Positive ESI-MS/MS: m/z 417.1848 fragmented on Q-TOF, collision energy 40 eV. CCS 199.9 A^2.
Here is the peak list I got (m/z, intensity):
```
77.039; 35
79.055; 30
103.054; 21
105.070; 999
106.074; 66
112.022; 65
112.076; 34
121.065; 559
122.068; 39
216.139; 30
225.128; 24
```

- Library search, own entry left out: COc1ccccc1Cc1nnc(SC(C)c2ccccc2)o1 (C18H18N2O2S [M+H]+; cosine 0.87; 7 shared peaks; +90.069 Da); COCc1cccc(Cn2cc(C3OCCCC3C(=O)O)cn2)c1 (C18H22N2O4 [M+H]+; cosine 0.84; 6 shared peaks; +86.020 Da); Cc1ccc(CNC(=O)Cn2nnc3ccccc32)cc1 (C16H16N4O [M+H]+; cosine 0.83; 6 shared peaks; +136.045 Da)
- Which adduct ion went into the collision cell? [M+H]+
- Formula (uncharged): C22H28N2O4S
- Assigned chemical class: Organoheterocyclic compounds / Piperidines
- Canonical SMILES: O=S(=O)(Cc1ccccc1C)N1CCC(C(=O)NCc2ccc(OC)cc2)CC1
